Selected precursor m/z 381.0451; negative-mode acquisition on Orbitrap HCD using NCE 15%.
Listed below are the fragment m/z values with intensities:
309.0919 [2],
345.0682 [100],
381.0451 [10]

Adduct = [M+Cl]-
Formula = C14H19ClN2O4S
Fragments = 345.0682 C14H18ClN2O4S-
Neutral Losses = ClH (hydrogen chloride) to 345.0682
Name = N-(1-{bicyclo[2.2.1]heptan-2-yl}ethyl)-5-chloro-4-sulfamoylfuran-2-carboxamide
Smiles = CC(NC(=O)c1cc(S(N)(=O)=O)c(Cl)o1)C1CC2CCC1C2
